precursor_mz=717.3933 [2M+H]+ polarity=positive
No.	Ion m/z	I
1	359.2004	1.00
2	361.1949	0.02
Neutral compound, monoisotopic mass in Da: 358.1926
What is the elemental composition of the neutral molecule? C17H30N2O4S
What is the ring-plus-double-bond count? 4
MS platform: Bruker timsTOF Pro 2
Collision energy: 20 eV
CCS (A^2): 257.0
